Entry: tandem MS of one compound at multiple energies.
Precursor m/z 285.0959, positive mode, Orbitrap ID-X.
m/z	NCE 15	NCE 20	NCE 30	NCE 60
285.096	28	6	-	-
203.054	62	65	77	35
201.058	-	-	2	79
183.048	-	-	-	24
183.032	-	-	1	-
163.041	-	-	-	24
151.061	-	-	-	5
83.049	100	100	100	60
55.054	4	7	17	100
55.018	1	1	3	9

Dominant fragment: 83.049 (C5H7O+) at low energy, 55.054 (C4H7+) at high energy.
{"adduct": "[M+H]+", "formula": "C12H11F3N4O", "smiles": "CC1CC1C(=O)Nc1n[nH]c2nc(C(F)(F)F)ccc12"}
